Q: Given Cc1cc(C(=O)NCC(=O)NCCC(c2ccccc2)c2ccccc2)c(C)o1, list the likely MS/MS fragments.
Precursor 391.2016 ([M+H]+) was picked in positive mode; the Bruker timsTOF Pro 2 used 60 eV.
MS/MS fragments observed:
[123.0447,100]
[91.0546,17]
[81.0337,13]
[167.0862,11]
[117.0705,5]
[165.0705,3]
[115.0548,3]
[95.0492,3]
Ion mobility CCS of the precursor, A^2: 201.8
